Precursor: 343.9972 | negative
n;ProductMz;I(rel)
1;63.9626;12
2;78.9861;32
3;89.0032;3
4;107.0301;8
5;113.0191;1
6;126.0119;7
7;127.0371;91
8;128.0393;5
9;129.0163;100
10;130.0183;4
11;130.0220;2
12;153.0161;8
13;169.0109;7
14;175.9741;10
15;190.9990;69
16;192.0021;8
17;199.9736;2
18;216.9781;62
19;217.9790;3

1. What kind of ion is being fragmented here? [M-H]-
2. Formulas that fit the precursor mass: C9H14Cl2N3O5P (-1.0 ppm), C14H10ClF2NO3S (+2.0 ppm), C11H9Cl2F4N3O (-4.1 ppm), C12H12NO7PS (-7.9 ppm); 116 CHNOPSFCl formulas within 10 ppm
3. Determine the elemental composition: C14H10ClF2NO3S
4. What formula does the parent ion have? C14H9ClF2NO3S-
5. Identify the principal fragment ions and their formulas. 216.9781 C8H3F2O3S-; 190.9990 C7H5F2O2S-; 126.0119 C6H5ClN-; 78.9861 CH3O2S-; 63.9626 O2S-
6. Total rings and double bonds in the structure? 9
7. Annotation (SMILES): O=C(CS(=O)(=O)c1ccc(F)c(F)c1)Nc1cccc(Cl)c1
8. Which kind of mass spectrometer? Bruker timsTOF Pro 2
9. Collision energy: 40 eV
10. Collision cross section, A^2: 171.0
